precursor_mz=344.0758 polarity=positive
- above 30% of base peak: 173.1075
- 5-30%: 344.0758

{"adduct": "[M+H]+", "formula": "C17H18BrN3", "groups": "aniline nitrogen, benzene ring, imidazole, aryl bromide", "smiles": "CCCn1c(CNc2ccc(Br)cc2)nc2ccccc21", "instrument": "Orbitrap ID-X", "collision_energy": "NCE 20%"}
